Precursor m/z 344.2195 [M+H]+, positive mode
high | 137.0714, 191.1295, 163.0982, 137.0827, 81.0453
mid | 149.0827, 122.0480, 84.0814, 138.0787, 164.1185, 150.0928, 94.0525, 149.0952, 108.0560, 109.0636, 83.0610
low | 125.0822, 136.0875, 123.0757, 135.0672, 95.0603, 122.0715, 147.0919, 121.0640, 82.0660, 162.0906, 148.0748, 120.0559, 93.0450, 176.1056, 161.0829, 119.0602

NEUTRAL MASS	343.2121
FORMULA	C17H25N7O
RDBE	9
SMILES	CNc1cc(N2CCCC2CNC(=O)c2cc(C(C)C)[nH]n2)ncn1
NAME	N-({1-[6-(methylamino)pyrimidin-4-yl]pyrrolidin-2-yl}methyl)-5-(propan-2-yl)-1H-pyrazole-3-carboxamide
INSTRUMENT	Bruker timsTOF Pro 2
COLLISION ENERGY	60 eV
CCS	189.8
